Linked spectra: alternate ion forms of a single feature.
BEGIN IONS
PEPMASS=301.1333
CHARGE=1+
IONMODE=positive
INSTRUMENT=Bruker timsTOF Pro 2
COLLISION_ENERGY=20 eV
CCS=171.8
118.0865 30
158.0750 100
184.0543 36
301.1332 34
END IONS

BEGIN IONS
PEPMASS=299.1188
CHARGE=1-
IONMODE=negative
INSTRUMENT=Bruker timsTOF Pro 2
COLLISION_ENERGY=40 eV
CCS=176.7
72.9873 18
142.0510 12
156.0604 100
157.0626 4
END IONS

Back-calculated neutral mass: 300.1260 from 301.1333 as [M+H]+, 300.1261 from 299.1188 as [M-H]-.
Provide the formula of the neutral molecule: C12H20N4O3S
What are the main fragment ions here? from the [M-H]- precursor, 156.0604 C6H10N3S-, 142.0510 C6H8NO3-
Candidate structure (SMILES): CC(C)(C)c1nnc(NC(=O)NC2(CO)CCOC2)s1
